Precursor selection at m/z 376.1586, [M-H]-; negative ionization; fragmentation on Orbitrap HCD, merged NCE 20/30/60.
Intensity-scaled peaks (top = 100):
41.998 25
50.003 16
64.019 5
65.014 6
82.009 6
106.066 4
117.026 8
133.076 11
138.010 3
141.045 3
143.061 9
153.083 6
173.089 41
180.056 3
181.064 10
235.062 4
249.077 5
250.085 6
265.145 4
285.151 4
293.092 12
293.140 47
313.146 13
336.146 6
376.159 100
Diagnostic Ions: 41.998 = cyanate
Formula: C18H21F2N5O2
Smiles: CC(C)Cn1ncc(C(=O)Nc2ccc3c(c2)CCN3C(N)=O)c1C(F)F
